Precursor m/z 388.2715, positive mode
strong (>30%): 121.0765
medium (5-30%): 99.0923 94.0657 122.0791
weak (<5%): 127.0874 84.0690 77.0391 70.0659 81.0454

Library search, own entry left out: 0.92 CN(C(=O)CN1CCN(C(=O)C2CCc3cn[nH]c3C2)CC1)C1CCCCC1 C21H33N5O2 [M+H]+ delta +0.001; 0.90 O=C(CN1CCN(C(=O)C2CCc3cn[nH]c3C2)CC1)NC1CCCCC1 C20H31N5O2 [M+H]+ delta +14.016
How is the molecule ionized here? [M+H]+
Candidate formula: C21H33N5O2
Structure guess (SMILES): CN(C(=O)CN1CCN(C(=O)C2CCc3[nH]ncc3C2)CC1)C1CCCCC1
MS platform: Bruker timsTOF Pro 2
Energy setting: 60 eV
Collision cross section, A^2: 212.0
